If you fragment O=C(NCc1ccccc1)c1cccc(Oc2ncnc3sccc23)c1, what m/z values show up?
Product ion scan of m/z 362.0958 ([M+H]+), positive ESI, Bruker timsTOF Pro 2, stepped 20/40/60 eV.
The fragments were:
(362.0963 96) [C20H16N3O2S+] (255.0233 30) [C13H7N2O2S+] (227.0279 7) [C12H7N2OS+] (91.0551 100) [C7H7+]
